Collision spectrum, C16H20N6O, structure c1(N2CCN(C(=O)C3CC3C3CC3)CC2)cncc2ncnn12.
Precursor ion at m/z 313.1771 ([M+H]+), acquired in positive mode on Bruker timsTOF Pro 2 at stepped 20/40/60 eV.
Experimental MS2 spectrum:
strong (>30%): 81.070 [C6H9+] 205.120 [C9H13N6+] 313.177 [C16H21N6O+]
medium (5-30%): 77.039 [C6H5+] 79.054 [C6H7+] 109.052 109.065 [C7H9O+] 122.061 [C7H8NO+] 162.079 178.122 [C11H16NO+]
weak (<5%): 82.040
Collision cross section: 176.3
